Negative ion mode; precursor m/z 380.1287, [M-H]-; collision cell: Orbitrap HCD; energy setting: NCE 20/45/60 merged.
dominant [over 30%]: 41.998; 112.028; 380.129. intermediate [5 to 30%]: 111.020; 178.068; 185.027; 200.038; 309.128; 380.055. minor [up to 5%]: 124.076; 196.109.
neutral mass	381.1358
formula	C17H23N3O5S
groups	imide, methoxy, sulfonamide, urea, benzene ring, piperidine
smiles	COCc1ccccc1S(=O)(=O)N1CCC(C2(C)NC(=O)NC2=O)CC1
